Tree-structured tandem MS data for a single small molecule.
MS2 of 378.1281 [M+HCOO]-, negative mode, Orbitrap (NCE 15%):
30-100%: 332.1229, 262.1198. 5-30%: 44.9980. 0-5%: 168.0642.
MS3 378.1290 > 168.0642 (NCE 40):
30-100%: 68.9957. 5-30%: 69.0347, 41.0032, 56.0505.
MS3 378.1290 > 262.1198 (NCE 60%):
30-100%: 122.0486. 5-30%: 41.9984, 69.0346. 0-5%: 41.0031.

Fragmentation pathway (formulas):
C15H19F3N3O5- -(C9H10N2O4)-> C6H9F3NO-
C15H19F3N3O5- -(C2H3F3O2)-> C13H16N3O3-
Question: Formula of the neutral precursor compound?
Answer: C14H18F3N3O3
Question: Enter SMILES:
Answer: COc1ncc(C)cc1NC(=O)N1CCC(O)(C(F)(F)F)CC1
